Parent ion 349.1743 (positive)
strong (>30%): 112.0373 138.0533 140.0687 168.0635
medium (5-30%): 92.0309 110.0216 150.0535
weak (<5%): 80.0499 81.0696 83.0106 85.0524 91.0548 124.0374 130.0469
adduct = [M+H]+
formula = C16H23F3N2O3
precursor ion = C16H24F3N2O3+
smiles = O=C(NC1C2CCOC2C12CCC2)C1COCCN1CC(F)(F)F
instrument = Bruker timsTOF Pro 2
collision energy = 60 eV
ccs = 178.8
